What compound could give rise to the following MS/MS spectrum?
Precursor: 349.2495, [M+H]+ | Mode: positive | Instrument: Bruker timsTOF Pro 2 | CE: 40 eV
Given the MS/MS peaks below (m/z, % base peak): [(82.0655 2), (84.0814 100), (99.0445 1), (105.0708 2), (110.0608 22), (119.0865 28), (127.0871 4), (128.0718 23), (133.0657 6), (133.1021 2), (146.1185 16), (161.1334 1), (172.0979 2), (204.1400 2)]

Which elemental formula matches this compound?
C20H32N2O3
Molecular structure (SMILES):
Cc1ccc(C(C)(C)CNC(=O)N2CCC(OCCO)CC2)c(C)c1
